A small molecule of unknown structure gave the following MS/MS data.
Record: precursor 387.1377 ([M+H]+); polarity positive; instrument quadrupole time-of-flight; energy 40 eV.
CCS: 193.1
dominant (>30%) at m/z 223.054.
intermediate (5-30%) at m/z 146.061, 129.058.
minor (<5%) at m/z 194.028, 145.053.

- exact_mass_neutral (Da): 386.1300
- Major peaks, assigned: 194.028 C9H8NO2S+; 146.061 C9H8NO+; 129.058 C9H7N+
- Loss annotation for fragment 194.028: C11H15NO2
- Write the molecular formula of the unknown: C20H22N2O4S
- Candidate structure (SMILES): CCOc1ccc(C(CO)N(C)S(=O)(=O)c2cccc3cnccc23)cc1
